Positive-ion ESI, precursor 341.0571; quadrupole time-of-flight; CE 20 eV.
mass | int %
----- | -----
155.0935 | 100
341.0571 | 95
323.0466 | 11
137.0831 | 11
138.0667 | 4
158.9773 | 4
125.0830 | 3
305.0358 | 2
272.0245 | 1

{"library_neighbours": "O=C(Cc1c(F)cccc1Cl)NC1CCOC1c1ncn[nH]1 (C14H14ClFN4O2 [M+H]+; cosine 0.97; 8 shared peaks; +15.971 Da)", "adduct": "[M+H]+", "formula": "C14H14Cl2N4O2", "fragments": "323.0466 C14H13Cl2N4O+, 155.0935 C6H11N4O+, 137.0831 C6H9N4+", "groups": "amide, benzene ring, aryl chloride", "smiles": "O=C(Cc1cc(Cl)ccc1Cl)NC1CCOC1c1ncn[nH]1"}
